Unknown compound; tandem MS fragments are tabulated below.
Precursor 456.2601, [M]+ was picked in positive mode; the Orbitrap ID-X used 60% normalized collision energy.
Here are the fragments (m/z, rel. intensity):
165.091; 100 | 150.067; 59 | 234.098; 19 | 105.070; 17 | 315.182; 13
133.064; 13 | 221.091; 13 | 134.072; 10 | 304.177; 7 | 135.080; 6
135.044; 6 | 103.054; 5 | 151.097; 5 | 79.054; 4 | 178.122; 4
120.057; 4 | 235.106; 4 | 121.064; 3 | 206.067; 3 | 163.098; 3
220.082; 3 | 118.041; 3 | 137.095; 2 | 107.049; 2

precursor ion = C24H34N5O4+
fragments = 315.182 C17H23N4O2+; 304.177 C15H22N5O2+; 234.098 C10H12N5O2+; 221.091 C9H11N5O2+; 165.091 C10H13O2+; 134.072 C9H10O+; 133.064 C9H9O+; 105.070 C8H9+
formula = C24H34N5O4+
smiles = COc1ccc(CC[N+]2=C3N=C4C(C(=O)N(CCC(C)C)C(=O)N4C)N3CCC2)cc1OC
